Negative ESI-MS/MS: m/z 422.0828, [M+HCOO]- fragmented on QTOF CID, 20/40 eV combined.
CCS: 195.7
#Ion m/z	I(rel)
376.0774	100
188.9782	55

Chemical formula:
C19H20ClNO3S
Which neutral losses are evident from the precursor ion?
CH2O2 (formic acid from the adduct) to 376.0774
In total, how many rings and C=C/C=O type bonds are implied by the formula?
10
Proper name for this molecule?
2-chloro-N-(2-cyclopropyl-2-phenylethyl)-5-methanesulfonylbenzamide
Structure, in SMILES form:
CS(=O)(=O)c1ccc(Cl)c(C(=O)NCC(c2ccccc2)C2CC2)c1
